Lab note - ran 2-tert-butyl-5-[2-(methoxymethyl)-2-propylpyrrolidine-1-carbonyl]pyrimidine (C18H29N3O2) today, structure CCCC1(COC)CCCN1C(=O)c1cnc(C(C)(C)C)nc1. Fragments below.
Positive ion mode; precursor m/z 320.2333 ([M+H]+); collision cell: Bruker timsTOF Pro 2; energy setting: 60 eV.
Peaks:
Mid-size peaks: [81.0704]
Big peaks: [79.0548; 81.0453; 82.0294; 84.0812; 85.0654; 91.0547; 93.0580; 94.0657; 108.0812; 111.0920; 112.1126; 118.0653; 120.0686; 121.0764; 122.0693; 135.0921; 136.0994; 149.0716; 163.0873]
